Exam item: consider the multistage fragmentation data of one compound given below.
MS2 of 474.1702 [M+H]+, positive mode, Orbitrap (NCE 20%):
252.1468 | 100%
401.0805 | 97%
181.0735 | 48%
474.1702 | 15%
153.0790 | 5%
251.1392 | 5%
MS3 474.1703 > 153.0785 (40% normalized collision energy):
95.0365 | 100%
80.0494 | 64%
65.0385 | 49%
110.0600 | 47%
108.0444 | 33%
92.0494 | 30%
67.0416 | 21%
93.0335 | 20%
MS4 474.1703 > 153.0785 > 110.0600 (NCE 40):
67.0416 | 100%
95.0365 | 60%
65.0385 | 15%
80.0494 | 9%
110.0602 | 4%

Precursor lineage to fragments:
C23H28N3O6S+ -(C15H17N2O4S)-> C8H11NO2+ -(C2H3O)-> C6H8NO+
formula: C23H27N3O6S
smiles: CCN(CC)C(=O)c1cc(NS(=O)(=O)c2ccc3[nH]c(=O)cc(C)c3c2)c(OC)c(OC)c1
